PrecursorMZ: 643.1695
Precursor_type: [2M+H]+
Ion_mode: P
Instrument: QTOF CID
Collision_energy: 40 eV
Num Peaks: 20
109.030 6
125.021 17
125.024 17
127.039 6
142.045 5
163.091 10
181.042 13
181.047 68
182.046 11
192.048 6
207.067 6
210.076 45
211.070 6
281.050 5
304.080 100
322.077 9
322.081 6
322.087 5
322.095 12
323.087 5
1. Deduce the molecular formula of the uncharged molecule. C16H13F2NO4
2. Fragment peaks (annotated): 210.076 C10H12NO4+, 127.039 C6H7O3+, 125.024 C6H5O3+
3. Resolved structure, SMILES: O=C(O)c1ccc(CNC(=O)C2CC2c2ccc(F)c(F)c2)o1
